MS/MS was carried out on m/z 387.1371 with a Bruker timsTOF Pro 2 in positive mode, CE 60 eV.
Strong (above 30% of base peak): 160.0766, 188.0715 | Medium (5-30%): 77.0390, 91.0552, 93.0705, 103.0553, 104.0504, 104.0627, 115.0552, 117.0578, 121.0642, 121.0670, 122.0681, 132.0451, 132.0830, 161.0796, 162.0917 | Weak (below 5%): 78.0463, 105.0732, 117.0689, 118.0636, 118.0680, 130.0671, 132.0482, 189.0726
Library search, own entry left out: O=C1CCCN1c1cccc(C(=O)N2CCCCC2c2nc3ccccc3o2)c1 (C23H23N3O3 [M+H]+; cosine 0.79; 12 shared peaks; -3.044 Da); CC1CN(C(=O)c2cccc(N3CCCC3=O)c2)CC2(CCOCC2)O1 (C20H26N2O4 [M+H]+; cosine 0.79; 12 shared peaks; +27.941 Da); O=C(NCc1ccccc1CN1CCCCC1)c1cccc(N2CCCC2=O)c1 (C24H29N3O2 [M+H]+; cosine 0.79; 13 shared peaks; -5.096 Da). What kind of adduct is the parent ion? [M+H]+. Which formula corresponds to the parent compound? C20H22N2O4S. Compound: N-[1-(4-methanesulfonylphenyl)ethyl]-3-(2-oxopyrrolidin-1-yl)benzamide. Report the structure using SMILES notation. CC(NC(=O)c1cccc(N2CCCC2=O)c1)c1ccc(S(C)(=O)=O)cc1.
